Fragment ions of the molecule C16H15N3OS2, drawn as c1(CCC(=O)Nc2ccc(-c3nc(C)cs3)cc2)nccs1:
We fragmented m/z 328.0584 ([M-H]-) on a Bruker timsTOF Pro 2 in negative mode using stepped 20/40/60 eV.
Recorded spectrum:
83.9919(35) / 99.0027(117)
117.0463(775) / 157.0415(29)
189.0500(550) / 255.0595(99)
266.0755(69) / 270.0714(31)
285.0532(21) / 294.0713(197)
301.0454(32) / 328.0585(1000)
Ion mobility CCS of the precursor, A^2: 183.9
